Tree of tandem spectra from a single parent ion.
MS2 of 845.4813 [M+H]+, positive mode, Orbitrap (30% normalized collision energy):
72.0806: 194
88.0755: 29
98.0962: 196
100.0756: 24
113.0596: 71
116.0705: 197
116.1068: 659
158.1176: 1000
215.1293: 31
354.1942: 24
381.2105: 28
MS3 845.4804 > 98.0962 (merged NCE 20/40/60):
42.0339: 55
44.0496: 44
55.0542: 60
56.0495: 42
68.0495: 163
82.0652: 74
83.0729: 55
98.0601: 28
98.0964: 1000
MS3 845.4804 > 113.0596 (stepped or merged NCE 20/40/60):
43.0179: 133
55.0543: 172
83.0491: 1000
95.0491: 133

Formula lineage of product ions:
C43H66FN6O10+ -(C37H54FN5O10)-> C6H12N+
C43H66FN6O10+ -(C37H57FN6O8)-> C6H9O2+
{"formula": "C43H65FN6O10", "smiles": "CCC1OC(=O)C(C)(F)C(=O)C(C)C(OC2OC(C)CC(N(C)C)C2O)C(C)(OC)CC(C)C(=O)C(C)C2N(CCCCn3cc(-c4cccc(N)c4)nn3)C(=O)OC12C", "name": "Solithromycin"}
